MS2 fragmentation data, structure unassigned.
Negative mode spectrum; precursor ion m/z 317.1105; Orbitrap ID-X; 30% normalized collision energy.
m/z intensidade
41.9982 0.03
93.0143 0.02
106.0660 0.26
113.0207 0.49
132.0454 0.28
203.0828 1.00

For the [M-H]- case the neutral comes to 317.1105 + 1.0073 = 318.1178 Da.
31 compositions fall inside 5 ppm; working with C17H16F2N2O2 (-0.7 ppm; RDBE 10).
Fragments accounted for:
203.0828 C11H11N2O2-, loss of C6H4F2
132.0454 C8H6NO-, loss of C9H9F2NO
113.0207 C6H3F2-, loss of C11H12N2O2
106.0660 C7H8N-, loss of C10H7F2NO2
Fragmentation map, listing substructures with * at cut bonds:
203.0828 *C(=O)Nc1cc(C(=O)NCC)ccc1C
113.0207 *c1cccc(F)c1F
106.0660 *Nc1cc(*)ccc1C
Candidate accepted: CCNC(=O)c1ccc(C)c(NC(=O)c2cccc(F)c2F)c1, C17H16F2N2O2.
